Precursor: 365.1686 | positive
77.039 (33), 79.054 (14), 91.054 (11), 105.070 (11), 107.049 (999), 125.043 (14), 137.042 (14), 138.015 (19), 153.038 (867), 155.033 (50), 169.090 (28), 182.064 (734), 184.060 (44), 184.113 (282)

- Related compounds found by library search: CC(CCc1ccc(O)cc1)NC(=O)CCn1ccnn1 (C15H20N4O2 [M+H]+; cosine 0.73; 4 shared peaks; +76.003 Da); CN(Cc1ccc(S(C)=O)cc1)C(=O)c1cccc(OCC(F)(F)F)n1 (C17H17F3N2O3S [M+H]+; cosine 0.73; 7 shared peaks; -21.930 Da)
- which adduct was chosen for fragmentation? [M+H]+
- What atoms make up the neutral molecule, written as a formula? C22H24N2OS
- Can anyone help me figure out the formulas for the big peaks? 184.113 C13H14N+, 182.064 C9H12NOS+, 153.038 C8H9OS+
- Are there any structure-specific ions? 77.039 = phenyl
- Substructure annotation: tertiary amine; benzene ring; indole
- Report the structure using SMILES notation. Cc1[nH]c2ccccc2c1C1=CCN(Cc2ccc(S(C)=O)cc2)CC1
- Instrument: Bruker timsTOF Pro 2
- CE: 20/40/60 eV combined
- Collision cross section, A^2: 201.2
